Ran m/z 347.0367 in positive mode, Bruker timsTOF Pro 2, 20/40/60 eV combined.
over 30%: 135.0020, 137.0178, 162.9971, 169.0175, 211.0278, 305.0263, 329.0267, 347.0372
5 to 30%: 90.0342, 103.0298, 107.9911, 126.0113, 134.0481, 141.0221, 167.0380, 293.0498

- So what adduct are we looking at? [M+H]+
- Formula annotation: C15H11ClN4O2S
- Present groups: amide; benzene ring; pyridine; thiazole; aryl chloride
- Known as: N-(4-chloro-3-acetamidophenyl)-[1,3]thiazolo[5,4-b]pyridine-2-carboxamide
- Canonical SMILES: CC(=O)Nc1cc(NC(=O)c2nc3cccnc3s2)ccc1Cl
